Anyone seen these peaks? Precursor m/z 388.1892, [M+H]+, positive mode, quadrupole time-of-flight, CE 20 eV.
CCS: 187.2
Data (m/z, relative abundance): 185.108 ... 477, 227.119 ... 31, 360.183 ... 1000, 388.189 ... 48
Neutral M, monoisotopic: 387.1808
What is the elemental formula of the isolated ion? C21H22N7O+
Note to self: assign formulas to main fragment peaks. 227.119 C14H15N2O+; 185.108 C12H13N2+
The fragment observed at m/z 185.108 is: C12H13N2+
What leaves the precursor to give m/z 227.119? C7H7N5
Write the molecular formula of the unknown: C21H21N7O
SMILES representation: Cc1nn(-c2ccccc2)c(C)c1CCC(=O)Nc1cccc(-n2cnnn2)c1
